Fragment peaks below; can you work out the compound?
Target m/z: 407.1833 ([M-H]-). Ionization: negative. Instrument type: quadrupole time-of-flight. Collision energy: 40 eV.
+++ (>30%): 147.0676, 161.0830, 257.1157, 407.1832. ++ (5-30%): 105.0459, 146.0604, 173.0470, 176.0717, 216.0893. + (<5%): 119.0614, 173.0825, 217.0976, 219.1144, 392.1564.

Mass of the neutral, [M-H]- basis: 407.1833 + 1.0073 = 408.1906 Da
Mass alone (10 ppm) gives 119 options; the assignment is C21H24N6O3, error -1.0 ppm, RDBE 13.
Observed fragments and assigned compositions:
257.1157 C12H13N6O-, loss of C9H10O2
216.0893 C10H10N5O-, loss of C11H13NO2
176.0717 C10H10NO2-, loss of C11H13N5O
173.0470 C8H5N4O-, loss of C13H18N2O2
147.0676 C7H7N4-, loss of C14H16N2O3
146.0604 C9H8NO-, loss of C12H15N5O2
105.0459 C6H5N2-, loss of C15H18N4O3
The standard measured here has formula C21H24N6O3 and structure COc1cc(C(=O)N2CCN(C(=O)c3nc4nc(C)cc(C)n4n3)CC2)ccc1C.
